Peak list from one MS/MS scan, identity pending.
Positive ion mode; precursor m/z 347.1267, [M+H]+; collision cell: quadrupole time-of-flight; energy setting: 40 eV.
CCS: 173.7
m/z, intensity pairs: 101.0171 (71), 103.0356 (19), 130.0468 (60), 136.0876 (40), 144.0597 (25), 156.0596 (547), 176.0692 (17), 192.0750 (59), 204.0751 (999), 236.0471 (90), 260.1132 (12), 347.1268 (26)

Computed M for [M+H]+: 347.1267 - 1.0073 = 346.1194
Formula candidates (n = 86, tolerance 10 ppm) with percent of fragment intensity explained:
C8H21ClFN8O2P -1.0 ppm, 100%
C10H18F4N6OS -1.4 ppm, 100%
C13H17F3N6S +1.9 ppm, 100%
C11H19F4N4O2P +3.6 ppm, 100%
C10H16ClFN10O +3.8 ppm, 100%
Coverage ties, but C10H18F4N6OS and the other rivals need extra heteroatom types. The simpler C13H17F3N6S is right (+1.9 ppm; RDBE 7).
MS2 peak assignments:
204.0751 C8H9F3N3+, loss of C5H9N3S
192.0750 C7H9F3N3+, loss of C6H9N3S
156.0596 C6H10N3S+, loss of C7H8F3N3
136.0876 C7H10N3+, loss of C6H8F3N3S
101.0171 C3H5N2S+, loss of C10H13F3N4
Substructures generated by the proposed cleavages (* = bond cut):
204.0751 *Cc1nnc2n1CC(C(F)(F)F)CC2
192.0750 *c1nnc2n1CC(C(F)(F)F)CC2
156.0596 *CN(C)c1nc(CC)ns1
136.0876 *Cc1nnc2n1CC(*)CC2
This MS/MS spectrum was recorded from CCc1nsc(N(C)Cc2nnc3n2CC(C(F)(F)F)CC3)n1, which has the formula C13H17F3N6S.
